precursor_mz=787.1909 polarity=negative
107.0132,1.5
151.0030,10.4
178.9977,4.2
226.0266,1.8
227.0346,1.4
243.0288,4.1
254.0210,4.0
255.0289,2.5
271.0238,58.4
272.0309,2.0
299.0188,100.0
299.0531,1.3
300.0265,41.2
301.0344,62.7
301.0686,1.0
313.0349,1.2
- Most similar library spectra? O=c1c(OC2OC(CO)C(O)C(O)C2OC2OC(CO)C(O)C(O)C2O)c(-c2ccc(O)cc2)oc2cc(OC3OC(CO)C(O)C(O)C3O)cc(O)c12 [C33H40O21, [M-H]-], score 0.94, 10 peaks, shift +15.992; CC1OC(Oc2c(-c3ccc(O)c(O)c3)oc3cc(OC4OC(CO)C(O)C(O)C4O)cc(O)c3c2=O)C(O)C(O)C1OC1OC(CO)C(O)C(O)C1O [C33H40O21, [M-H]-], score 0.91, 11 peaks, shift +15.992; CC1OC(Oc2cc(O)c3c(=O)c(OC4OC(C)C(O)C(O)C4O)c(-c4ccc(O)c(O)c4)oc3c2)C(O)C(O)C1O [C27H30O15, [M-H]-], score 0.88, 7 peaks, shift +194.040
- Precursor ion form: [M-H]-
- Which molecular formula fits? C33H40O22
- Compound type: Flavonoids
- Name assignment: Quercetin 3-O-beta-D-glucose-7-O-beta-D-gentiobioside
- 2D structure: O=c1c(OC2OC(CO)C(O)C(O)C2O)c(-c2ccc(O)c(O)c2)oc2cc(OC3OC(COC4OC(CO)C(O)C(O)C4O)C(O)C(O)C3O)cc(O)c12
- It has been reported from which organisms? Gleditsia triacanthos
- MS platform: Orbitrap ID-X
- Which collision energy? NCE 60%
